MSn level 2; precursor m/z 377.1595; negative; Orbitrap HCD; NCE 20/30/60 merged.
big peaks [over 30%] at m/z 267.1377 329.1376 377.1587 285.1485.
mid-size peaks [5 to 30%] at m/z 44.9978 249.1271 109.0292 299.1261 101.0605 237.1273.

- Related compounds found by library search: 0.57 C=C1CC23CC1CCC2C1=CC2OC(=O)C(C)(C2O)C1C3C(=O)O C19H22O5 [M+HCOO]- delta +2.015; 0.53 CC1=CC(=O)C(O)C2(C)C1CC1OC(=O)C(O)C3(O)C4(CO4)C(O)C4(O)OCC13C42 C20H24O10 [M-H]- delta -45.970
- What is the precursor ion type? [M-H]-
- Best-fit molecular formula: C20H26O7
- Assign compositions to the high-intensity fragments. 329.1376 C19H21O5-; 299.1261 C18H19O4-; 285.1485 C18H21O3-; 267.1377 C18H19O2-; 109.0292 C6H5O2-; 101.0605 C5H9O2-; 44.9978 CHO2-
- Elucidated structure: CC1CC2OCC3(O)CCC(O)C(C14CC(c1ccoc1)OC4=O)C23CO
- Record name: challenge-201
